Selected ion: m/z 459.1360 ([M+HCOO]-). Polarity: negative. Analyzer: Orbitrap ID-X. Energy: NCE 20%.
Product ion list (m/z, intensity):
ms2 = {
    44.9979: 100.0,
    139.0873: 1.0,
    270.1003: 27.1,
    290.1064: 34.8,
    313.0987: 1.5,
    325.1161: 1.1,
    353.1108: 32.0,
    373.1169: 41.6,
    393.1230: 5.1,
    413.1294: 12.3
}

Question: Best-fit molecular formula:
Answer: C17H20F6N2O3
Question: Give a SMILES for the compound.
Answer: O=C(NCC1CCCCN1)c1cc(OCC(F)(F)F)ccc1OCC(F)(F)F
Question: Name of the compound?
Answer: flecainide
